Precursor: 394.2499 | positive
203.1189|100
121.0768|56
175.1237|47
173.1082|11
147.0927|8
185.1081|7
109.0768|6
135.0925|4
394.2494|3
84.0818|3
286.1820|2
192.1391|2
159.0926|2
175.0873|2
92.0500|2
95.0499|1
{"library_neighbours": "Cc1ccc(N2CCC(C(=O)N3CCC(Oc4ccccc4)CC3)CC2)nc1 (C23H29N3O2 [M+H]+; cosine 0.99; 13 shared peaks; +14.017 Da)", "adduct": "[M+H]+", "formula": "C24H31N3O2", "fragments": "203.1189 C12H15N2O+, 185.1081 C12H13N2+, 175.1237 C11H15N2+, 173.1082 C11H13N2+, 147.0927 C9H11N2+, 135.0925 C8H11N2+, 121.0768 C7H9N2+, 109.0768 C6H9N2+", "rdbe": "11", "smiles": "Cc1ccc(OC2CCN(C(=O)C3CCN(c4ccc(C)cn4)CC3)CC2)cc1", "instrument": "Bruker timsTOF Pro 2", "collision_energy": "40 eV", "ccs": "203.2"}
